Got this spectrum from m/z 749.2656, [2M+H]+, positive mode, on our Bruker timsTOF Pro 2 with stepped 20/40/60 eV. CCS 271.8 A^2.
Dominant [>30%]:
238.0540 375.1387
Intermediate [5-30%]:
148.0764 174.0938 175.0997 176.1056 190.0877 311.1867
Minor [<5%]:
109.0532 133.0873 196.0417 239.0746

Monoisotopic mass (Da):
374.1300
Identify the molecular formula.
C19H22N2O4S
Proper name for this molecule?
1-acetyl-N-(3-ethoxyphenyl)-2-methyl-2,3-dihydro-1H-indole-5-sulfonamide
Structure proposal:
O=C(C)N1c2ccc(S(=O)(=O)Nc3cccc(OCC)c3)cc2CC1C
